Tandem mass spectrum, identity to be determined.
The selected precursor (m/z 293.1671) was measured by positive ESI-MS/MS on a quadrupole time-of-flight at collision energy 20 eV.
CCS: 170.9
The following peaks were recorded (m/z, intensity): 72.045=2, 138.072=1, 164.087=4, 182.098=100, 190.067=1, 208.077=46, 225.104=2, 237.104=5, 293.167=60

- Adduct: [M+H]+
- Identify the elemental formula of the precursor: C16H22FN2O2+
- What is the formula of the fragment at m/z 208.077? C11H11FNO2+
- Chemical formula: C16H21FN2O2
- Translate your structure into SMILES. O=C(NCCC1CC1)N1CCOC(c2cccc(F)c2)C1
